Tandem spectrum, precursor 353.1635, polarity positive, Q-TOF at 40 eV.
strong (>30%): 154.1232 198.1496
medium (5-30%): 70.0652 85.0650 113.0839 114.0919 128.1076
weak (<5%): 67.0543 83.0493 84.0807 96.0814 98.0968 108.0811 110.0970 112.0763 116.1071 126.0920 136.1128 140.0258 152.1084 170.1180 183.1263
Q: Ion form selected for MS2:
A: [M+H]+
Q: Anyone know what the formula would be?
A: C18H25ClN2O3
Q: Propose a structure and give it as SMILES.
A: O=C(CN(CC1CCCO1)CC1CCCO1)Nc1ccccc1Cl
Q: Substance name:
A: 2-{bis[(oxolan-2-yl)methyl]amino}-N-(2-chlorophenyl)acetamide
